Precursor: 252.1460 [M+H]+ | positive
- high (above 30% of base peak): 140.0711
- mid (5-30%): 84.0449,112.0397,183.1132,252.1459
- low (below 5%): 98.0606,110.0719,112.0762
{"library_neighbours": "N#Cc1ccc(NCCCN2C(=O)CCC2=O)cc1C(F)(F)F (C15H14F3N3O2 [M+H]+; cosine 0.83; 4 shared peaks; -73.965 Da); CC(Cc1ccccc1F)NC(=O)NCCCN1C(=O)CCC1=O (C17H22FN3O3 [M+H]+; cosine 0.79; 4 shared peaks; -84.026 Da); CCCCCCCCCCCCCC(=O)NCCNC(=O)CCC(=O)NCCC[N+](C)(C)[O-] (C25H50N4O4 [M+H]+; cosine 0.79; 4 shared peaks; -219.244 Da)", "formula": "C11H17N5O2", "precursor_ion": "C11H18N5O2+", "rdbe": "6", "smiles": "CN1CC(C(=O)NCCCn2cncn2)CC1=O", "instrument": "Bruker timsTOF Pro 2", "collision_energy": "20/40/60 eV combined", "ccs": "148.8"}
